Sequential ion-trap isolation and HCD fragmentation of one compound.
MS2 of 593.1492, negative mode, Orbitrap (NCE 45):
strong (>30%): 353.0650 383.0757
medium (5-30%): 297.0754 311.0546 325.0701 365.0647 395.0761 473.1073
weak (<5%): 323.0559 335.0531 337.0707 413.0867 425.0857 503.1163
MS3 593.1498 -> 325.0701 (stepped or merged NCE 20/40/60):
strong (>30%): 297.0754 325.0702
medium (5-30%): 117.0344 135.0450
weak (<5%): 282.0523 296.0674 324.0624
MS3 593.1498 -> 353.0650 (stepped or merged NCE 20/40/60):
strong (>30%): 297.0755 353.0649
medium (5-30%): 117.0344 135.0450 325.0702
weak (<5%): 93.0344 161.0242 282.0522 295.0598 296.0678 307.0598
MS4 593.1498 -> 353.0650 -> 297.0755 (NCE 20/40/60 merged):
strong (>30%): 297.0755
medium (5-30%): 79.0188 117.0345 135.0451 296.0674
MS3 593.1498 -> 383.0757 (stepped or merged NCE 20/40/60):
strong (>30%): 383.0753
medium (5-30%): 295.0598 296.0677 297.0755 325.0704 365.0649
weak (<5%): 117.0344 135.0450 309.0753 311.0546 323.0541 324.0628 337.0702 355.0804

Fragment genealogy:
C27H29O15- -(C9H16O9)-> C18H13O6-
C27H29O15- -(C8H16O8)-> C19H13O7- -(C2O2)-> C17H13O5-
C27H29O15- -(C7H14O7)-> C20H15O8-
{"adduct": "[M-H]-", "formula": "C27H30O15", "class": "Flavonoid glycosides", "np_class": "Shikimates and Phenylpropanoids; Flavonoids", "smiles": "C1(c2c(O)c(C3OC(CO)C(O)C(O)C3O)c3oc(-c4ccc(O)cc4)cc(=O)c3c2O)OC(CO)C(O)C(O)C1O", "name": "Vicenin 2", "reported_from": "Passiflora incarnata, Citrus reticulata and 83 more"}
